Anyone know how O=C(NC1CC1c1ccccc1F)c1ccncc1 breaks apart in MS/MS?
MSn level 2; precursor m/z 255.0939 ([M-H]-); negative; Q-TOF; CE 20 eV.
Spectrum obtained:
255.0943(1.00)[C15H12FN2O-] 78.0358(0.30) 235.0884(0.28)[C15H11N2O-] 208.0768(0.22)[C14H10NO-] 148.0566(0.13)[C9H7FN-] 128.0500(0.12)[C9H6N-] 156.0451(0.10)[C10H6NO-] 121.0403(0.10)[C6H5N2O-] 130.0661(0.09)[C9H8N-] 180.0816(0.07) 207.0926(0.06)[C14H11N2-] 133.0451(0.06)[C9H6F-] 176.0522(0.03)[C10H7FNO-] 95.0308(0.03)[C6H4F-] 205.0764(0.03)[C14H9N2-]
